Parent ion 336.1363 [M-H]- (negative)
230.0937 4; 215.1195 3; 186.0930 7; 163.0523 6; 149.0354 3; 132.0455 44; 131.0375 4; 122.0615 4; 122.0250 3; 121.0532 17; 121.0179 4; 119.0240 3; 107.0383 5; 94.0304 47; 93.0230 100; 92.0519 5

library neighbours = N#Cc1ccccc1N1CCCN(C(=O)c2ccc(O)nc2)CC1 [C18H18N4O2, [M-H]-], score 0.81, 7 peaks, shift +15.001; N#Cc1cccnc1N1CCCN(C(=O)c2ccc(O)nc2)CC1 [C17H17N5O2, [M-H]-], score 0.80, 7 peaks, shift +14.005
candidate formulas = C19H19N3O3 (+2.8 ppm), C17H16FN7 (-4.6 ppm), C11H24ClN7OS (-4.7 ppm), C14H25FNO5P (-5.5 ppm); 48 CHNOPSFCl formulas within 10 ppm
formula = C19H19N3O3
fragments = 186.0930 C12H12NO-, 163.0523 C8H7N2O2-, 132.0455 C8H6NO-, 94.0304 C5H4NO-, 93.0230 C5H3NO-
groups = amide, benzene ring, pyridine, piperidine
smiles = c1(O)ccc(C(=O)N2CCC(c3nc4cccc(C)c4o3)CC2)nc1
instrument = Bruker timsTOF Pro 2
collision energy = 60 eV
ccs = 194.5
